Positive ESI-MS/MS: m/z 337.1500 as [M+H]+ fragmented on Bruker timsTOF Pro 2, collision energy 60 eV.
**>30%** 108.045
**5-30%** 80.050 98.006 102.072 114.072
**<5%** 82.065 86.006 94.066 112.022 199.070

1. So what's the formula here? C16H21FN4OS
2. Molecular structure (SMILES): C(=O)(c1cc[nH]c1C)N(C)CC1CC(F)CN1Cc1nccs1
